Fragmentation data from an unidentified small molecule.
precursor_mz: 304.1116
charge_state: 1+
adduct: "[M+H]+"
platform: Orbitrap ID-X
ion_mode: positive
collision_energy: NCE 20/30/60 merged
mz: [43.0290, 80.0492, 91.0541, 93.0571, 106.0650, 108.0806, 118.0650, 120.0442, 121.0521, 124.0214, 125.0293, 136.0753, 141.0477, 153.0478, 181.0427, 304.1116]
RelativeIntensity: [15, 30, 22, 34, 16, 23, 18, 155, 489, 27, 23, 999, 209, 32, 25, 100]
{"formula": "C15H17N3O2S", "smiles": "COc1ccccc1NCC(=O)NN=Cc1sccc1C", "name": "2-(2-methoxyanilino)-N'-[(3-methylthien-2-yl)methylene]acetohydrazide"}
